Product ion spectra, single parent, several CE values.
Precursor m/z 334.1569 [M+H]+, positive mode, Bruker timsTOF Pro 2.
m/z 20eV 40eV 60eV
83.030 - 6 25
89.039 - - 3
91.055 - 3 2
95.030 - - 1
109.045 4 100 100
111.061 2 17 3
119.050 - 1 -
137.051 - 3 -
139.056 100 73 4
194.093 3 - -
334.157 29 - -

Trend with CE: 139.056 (C8H8FO+) dominant early, 109.045 (C7H6F+) dominant late.
FRAGMENTS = 139.056 C8H8FO+, 111.061 C7H8F+, 109.045 C7H6F+, 83.030 C5H4F+
FORMULA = C17H20FN3O3
SMILES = COc1ccc(F)cc1CN1CCN(C(=O)c2cc(C)no2)CC1
